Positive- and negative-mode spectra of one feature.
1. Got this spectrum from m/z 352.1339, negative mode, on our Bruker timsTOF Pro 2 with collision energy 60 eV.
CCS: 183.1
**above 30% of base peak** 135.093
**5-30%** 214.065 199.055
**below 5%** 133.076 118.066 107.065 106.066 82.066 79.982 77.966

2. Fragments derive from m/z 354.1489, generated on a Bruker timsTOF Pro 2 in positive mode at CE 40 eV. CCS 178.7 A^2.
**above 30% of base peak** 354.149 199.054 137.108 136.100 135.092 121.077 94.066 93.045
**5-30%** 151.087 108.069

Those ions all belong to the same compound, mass 353.1412 from 352.1339 as [M-H]-, 353.1416 from 354.1489 as [M+H]+.
Formula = C16H23N3O4S
Fragments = from the [M+H]+ precursor, 137.108 C8H13N2+, 136.100 C8H12N2+, 135.092 C8H11N2+, 121.077 C7H9N2+, 93.045 C5H5N2+
Smiles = Cn1nc2c(c1S(=O)(=O)N1CC(C(=O)O)C(C3CC3)C1)CCCC2
